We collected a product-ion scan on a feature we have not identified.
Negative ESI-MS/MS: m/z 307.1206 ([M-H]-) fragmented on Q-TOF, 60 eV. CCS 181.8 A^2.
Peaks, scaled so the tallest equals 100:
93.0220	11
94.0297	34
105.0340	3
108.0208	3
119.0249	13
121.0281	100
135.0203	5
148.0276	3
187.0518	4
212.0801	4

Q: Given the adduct [M-H]-, what is the neutral mass? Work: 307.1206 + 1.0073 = 308.1279 Da.
Accurate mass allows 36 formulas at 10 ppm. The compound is C17H16N4O2 (+1.8 ppm, 12 rings plus double bonds).
Sub-formulas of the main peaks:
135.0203 C6H3N2O2-, loss of C11H12N2
119.0249 C6H3N2O-, loss of C11H12N2O
108.0208 C4H2N3O-, loss of C13H13NO
94.0297 C5H4NO-, loss of C12H11N3O
Annotation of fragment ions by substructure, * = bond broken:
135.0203 *NC(=O)c1ccc(O)nc1
119.0249 *NC(=O)c1ccc(*)nc1
108.0208 *C(=O)Nc1cc(*)n[nH]1
94.0297 *c1ccc(O)nc1
Final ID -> O=C(Nc1cc(CCc2ccccc2)n[nH]1)c1ccc(O)nc1 | C17H16N4O2
